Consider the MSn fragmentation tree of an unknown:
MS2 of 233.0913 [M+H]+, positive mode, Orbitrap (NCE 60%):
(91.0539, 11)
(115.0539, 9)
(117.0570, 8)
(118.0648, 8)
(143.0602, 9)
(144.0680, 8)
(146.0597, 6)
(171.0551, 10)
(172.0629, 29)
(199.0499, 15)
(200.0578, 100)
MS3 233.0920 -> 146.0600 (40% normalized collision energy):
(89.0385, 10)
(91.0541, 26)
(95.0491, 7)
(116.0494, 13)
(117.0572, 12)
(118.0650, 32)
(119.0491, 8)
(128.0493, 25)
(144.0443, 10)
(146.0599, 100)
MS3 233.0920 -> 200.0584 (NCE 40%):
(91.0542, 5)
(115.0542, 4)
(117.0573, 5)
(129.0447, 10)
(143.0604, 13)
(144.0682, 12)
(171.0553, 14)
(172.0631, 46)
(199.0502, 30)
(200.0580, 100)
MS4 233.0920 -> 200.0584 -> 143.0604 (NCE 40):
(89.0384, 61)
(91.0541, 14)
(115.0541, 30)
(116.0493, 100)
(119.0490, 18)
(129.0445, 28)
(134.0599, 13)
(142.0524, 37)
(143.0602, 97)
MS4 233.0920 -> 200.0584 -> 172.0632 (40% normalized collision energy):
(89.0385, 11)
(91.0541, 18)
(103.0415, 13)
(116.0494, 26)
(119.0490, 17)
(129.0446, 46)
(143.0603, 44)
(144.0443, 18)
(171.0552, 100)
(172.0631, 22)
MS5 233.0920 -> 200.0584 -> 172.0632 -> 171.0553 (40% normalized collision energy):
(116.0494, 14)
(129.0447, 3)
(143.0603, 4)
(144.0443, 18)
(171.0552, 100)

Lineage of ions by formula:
C12H13N2O3+ -(CH5O)-> C11H8N2O2+ -(C2HO2)-> C9H7N2+
C12H13N2O3+ -(CH5O)-> C11H8N2O2+ -(CO)-> C10H8N2O+ -(H)-> C10H7N2O+
Question: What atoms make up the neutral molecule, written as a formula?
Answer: C12H12N2O3
Question: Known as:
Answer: 3-(2-methoxyphenyl)-1-methyl-1H-pyrazole-4-carboxylic acid
Question: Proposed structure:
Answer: COc1ccccc1-c1nn(C)cc1C(=O)O
